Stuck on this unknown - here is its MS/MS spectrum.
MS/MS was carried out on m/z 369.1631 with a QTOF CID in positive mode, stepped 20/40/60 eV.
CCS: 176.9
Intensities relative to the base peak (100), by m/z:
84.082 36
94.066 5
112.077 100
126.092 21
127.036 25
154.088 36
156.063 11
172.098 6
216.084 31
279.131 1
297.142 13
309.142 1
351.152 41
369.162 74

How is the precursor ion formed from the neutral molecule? [M+H]+. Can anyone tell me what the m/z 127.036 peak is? C7H5F2+. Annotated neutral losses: H2O (water) to 351.152. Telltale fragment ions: 84.082 = tetrahydropyridinium (piperidine type). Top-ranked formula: C18H22F2N2O4. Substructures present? carboxylic acid; amide; benzene ring; piperidine; aryl fluoride. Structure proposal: CC(=O)N1CCC(C(=O)N(CCC(=O)O)Cc2cccc(F)c2F)CC1.
